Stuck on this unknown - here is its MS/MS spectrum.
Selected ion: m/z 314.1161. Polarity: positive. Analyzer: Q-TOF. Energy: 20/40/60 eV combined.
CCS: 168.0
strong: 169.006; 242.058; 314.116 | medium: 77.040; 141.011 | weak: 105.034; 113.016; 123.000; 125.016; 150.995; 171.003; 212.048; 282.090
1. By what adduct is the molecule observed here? [M+H]+
2. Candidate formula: C15H20ClNO4
3. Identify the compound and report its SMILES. COCC1(C)CN(Cc2cc(C(=O)O)ccc2Cl)CCO1
4. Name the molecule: 4-chloro-3-{[2-(methoxymethyl)-2-methylmorpholin-4-yl]methyl}benzoic acid
